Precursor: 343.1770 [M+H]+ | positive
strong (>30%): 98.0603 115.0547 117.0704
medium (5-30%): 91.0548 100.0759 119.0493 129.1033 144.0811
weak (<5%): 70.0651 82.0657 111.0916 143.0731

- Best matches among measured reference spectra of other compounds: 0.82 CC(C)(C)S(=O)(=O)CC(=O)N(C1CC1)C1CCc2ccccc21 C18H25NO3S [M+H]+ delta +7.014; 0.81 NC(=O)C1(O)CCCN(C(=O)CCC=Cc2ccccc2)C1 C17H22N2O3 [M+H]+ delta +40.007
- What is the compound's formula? C18H22N4O3
- What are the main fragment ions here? 144.0811 C10H10N+; 129.1033 C6H13N2O+; 100.0759 C5H10NO+; 98.0603 C5H8NO+; 91.0548 C7H7+; 70.0651 C4H8N+
- Hallmark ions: 70.0651 = pyrrolinium (proline/pyrrolidine immonium)
- Enter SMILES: CNC(=O)C1CCN(C(=O)NCc2coc(-c3ccc(C)cc3)n2)C1
- Instrument: Bruker timsTOF Pro 2
- Energy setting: 60 eV
- Collision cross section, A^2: 183.0
